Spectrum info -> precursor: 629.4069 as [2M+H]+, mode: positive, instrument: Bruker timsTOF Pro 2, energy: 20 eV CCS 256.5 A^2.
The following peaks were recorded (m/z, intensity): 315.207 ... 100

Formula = C19H26N2O2
